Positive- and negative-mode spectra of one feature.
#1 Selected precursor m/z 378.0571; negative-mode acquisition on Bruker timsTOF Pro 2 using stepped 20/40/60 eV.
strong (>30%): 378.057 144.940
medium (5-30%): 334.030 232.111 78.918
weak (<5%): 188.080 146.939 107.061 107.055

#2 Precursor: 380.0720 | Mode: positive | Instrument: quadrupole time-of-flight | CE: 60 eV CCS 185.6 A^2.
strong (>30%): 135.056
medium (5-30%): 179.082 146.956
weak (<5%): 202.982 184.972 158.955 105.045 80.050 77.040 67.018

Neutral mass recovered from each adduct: 379.0644 from 378.0571 as [M-H]-, 379.0647 from 380.0720 as [M+H]+.
1. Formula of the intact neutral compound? C15H18BrN5O2
2. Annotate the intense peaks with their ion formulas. from the [M+H]+ precursor, 179.082 C9H11N2O2+, 158.955 C4H4BrN2+, 146.956 C3H4BrN2+, 135.056 C7H7N2O+
3. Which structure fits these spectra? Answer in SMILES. O1C(C)Cc2c(C(=O)N3CC(n4cc(Br)cn4)C3)n[nH]c2C1C
